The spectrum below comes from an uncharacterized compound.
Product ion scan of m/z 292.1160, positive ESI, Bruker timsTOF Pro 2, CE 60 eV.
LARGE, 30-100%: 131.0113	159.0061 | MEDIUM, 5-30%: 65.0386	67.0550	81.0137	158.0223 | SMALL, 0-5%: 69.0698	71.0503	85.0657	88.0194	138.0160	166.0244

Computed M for [M+H]+: 292.1160 - 1.0073 = 291.1087
formula_candidates=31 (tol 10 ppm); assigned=C13H16F3NO3; error=+1.7 ppm; rdbe=5
Interpretation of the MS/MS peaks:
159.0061 C7H2F3O+, loss of C6H15NO2
158.0223 C7H3F3N+, loss of C6H14O3
131.0113 C6H2F3+, loss of C7H15NO3
67.0550 C5H7+, loss of C8H10F3NO3
65.0386 C5H5+, loss of C8H12F3NO3
ID: COCC(C)(CCO)NC(=O)c1cc(F)c(F)cc1F  FORMULA: C13H16F3NO3
